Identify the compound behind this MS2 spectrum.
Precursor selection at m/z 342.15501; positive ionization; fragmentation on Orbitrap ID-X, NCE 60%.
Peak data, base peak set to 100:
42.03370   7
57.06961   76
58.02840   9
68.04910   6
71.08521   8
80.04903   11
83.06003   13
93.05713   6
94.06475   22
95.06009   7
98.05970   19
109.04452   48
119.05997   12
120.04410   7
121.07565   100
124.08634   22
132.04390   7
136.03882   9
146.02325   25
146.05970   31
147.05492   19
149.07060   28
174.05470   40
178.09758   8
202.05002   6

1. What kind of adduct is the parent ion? [M+H]+
2. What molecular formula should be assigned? C17H19N5O3
3. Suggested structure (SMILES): CN1C(=O)CC(C(=O)Nc2cccc(C(N)=O)c2)C1c1ccnn1C
